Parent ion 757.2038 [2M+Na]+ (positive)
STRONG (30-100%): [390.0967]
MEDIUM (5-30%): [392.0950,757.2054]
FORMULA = C18H22FNO2S2
PRECURSOR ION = C36H44F2N2NaO4S4+
INSTRUMENT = Bruker timsTOF Pro 2
COLLISION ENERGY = 20 eV
CCS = 252.7
